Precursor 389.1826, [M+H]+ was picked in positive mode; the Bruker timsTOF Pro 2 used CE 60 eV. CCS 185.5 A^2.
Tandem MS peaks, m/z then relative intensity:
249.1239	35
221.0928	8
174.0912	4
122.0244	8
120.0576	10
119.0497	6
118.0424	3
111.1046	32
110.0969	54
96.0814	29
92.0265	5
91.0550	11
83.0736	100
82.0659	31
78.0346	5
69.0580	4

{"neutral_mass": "388.1747", "precursor_ion": "C19H25N4O5+", "fragments": "249.1239 C13H17N2O3+, 110.0969 C7H12N+, 83.0736 C5H9N+", "formula": "C19H24N4O5", "rdbe": "10", "groups": "tertiary amine, nitro, benzene ring, piperidine", "smiles": "O=[N+]([O-])c1ccccc1OCCN1CCCCC1c1nnc(C2CCCO2)o1"}
